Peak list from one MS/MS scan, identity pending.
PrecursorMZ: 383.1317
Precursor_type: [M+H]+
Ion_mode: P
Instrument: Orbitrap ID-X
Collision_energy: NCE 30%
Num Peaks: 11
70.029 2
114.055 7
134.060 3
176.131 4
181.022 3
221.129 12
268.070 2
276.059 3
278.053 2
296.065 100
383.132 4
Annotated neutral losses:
C4H9NO (morpholine) to 296.065
Provide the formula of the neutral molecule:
C17H17F3N4O3
Structural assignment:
N1(C(=O)c2cccc(NC(=O)c3cc(C(F)(F)F)[nH]n3)c2C)CCOCC1
